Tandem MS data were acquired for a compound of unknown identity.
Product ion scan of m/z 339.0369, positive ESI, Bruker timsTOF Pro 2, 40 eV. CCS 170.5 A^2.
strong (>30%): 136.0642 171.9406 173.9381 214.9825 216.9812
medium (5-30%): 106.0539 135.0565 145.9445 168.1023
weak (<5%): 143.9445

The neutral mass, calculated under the [M+H]+ assumption, is 339.0369 - 1.0073 = 338.0296 Da.
Elemental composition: C14H15BrN2O3, +8.9 ppm, RDBE 8.
Fragment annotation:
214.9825 C7H8BrN2O+, loss of C7H8O2
171.9406 C5H3BrNO+, loss of C9H13NO2
168.1023 C9H14NO2+, loss of C5H2BrNO
143.9445 C4H3BrN+, loss of C10H13NO3
136.0642 C7H8N2O+, loss of C7H8BrO2
135.0565 C7H7N2O+, loss of C7H9BrO2
106.0539 C6H6N2+, loss of C8H10BrO3
Give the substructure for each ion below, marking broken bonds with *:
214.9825 *CCNC(=O)c1cc(Br)c[nH]1
171.9406 *C(=O)c1cc(Br)c[nH]1
168.1023 *NCCOc1ccccc1OC
143.9445 *c1cc(Br)c[nH]1
What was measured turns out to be COc1ccccc1OCCNC(=O)c1cc(Br)c[nH]1, i.e. C14H15BrN2O3.
